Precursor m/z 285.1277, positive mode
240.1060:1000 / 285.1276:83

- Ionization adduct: [M+H]+
- Which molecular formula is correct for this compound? C13H20N2O3S
- Which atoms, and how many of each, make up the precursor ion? C13H21N2O3S+
- Major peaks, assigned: 240.1060 C12H18NO2S+
- Predicted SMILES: S(=O)(=O)(CCN(C)CC(N)=O)c1cc(C)ccc1C
- Best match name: 2-{[2-(2,5-dimethylbenzenesulfonyl)ethyl](methyl)amino}acetamide
- MS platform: Bruker timsTOF Pro 2
- CE: 20 eV
- CCS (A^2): 164.9
